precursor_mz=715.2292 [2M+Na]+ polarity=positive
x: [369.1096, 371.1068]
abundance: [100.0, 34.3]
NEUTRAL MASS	346.1197
FORMULA	C17H19ClN4O2
INSTRUMENT	Bruker timsTOF Pro 2
COLLISION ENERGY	stepped 20/40/60 eV
CCS	253.3
